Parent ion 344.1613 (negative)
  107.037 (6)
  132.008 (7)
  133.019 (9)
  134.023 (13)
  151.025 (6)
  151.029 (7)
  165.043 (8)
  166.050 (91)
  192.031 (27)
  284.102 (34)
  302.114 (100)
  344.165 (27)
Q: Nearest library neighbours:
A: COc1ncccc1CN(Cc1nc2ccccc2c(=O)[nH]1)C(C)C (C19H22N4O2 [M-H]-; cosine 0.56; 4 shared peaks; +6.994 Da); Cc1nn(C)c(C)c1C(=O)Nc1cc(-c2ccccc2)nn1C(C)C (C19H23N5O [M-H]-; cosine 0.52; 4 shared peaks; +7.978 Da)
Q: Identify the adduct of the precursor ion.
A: [M-H]-
Q: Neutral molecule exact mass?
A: 345.1689
Q: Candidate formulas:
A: C18H23N3O4 (-0.8 ppm), C12H29Cl2N5O2 (-3.6 ppm), C11H20FN9O3 (+3.7 ppm); 50 CHNOPSFCl formulas within 10 ppm
Q: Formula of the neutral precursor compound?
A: C18H23N3O4
Q: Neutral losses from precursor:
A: C3H6 (propene) to 302.114
Q: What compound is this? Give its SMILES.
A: COC(=O)c1cccc(NC(=O)CCc2cnn(C)c2)c1OC(C)C
Q: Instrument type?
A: Bruker timsTOF Pro 2
Q: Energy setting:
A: stepped 20/40/60 eV
Q: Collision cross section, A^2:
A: 184.6
